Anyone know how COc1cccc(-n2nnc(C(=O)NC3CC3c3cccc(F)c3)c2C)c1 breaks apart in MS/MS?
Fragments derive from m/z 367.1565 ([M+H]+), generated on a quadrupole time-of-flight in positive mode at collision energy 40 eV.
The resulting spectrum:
77.0391; 7 [C6H5+] / 103.0548; 5 [C8H7+] / 107.0496; 14 [C7H7O+] / 109.0454; 4 [C7H6F+] / 115.0547; 7 [C9H7+] / 117.0578; 18 / 130.0655; 16 [C9H8N+] / 135.0602; 16 [C9H8F+] / 145.0526; 36 / 147.0677; 17 / 148.0759; 100 / 160.0756; 38 [C10H10NO+] / 162.0891; 6 / 173.0475; 26 / 188.0729; 18 / 189.0920; 7
CCS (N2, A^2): 194.0
